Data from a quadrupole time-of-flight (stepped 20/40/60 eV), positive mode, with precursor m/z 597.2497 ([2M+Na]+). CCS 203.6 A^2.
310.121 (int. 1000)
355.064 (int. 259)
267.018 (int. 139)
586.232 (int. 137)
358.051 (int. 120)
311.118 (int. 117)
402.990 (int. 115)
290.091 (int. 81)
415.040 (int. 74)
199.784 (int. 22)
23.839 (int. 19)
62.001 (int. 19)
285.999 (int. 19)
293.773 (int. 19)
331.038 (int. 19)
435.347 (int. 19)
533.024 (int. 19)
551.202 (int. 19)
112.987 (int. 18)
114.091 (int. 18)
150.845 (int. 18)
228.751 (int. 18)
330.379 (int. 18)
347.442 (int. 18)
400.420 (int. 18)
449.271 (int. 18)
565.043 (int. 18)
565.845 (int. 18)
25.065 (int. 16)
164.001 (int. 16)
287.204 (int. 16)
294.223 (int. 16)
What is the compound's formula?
C12H21N3O3S
Q: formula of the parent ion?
C24H42N6NaO6S2+
Putative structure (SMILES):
CN(Cc1nc(C(C)(C)C)no1)C1CCS(=O)(=O)C1
